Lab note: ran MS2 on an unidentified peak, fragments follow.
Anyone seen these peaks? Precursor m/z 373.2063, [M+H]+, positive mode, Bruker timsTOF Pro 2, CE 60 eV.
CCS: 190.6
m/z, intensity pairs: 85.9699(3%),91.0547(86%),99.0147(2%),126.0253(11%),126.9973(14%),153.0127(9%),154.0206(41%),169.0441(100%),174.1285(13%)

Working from [M+H]+: M = 373.2063 - 1.0073 = 372.1990 Da.
Entry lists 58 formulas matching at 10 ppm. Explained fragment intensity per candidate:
C17H29FN4O2S -1.3 ppm, 100%
C20H28N4OS +1.7 ppm, 100%
C18H33N2O2PS -2.7 ppm, 100%
C19H30ClFN2O2 +2.8 ppm, 79%
C19H33ClN2OS -3.2 ppm, 100%
Result: C20H28N4OS (+1.7 ppm, RDBE 9). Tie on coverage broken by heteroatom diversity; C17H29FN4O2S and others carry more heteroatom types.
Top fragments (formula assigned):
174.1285 C12H16N+, loss of C8H13N3OS
169.0441 C7H9N2OS+, loss of C13H20N2
154.0206 C6H6N2OS+, loss of C14H23N2
153.0127 C6H5N2OS+, loss of C14H24N2
126.9973 C4H3N2OS+, loss of C16H26N2
126.0253 C5H6N2S+, loss of C15H23N2O
91.0547 C7H7+, loss of C13H22N4OS; benzyl/tropylium
The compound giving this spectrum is 1-(1-benzylpiperidin-4-yl)-1-methyl-3-[5-(propan-2-yl)-1,3-thiazol-2-yl]urea, C20H28N4OS, SMILES CC(C)c1cnc(NC(=O)N(C)C2CCN(Cc3ccccc3)CC2)s1.
